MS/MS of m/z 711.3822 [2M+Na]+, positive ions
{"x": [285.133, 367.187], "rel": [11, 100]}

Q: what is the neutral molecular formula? C17H24N6O2. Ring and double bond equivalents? 9. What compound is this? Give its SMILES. COc1cc(C)nc(N2CCN(C(=O)CCn3cc(C)cn3)CC2)n1. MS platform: Bruker timsTOF Pro 2. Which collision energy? 60 eV. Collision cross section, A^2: 266.0.
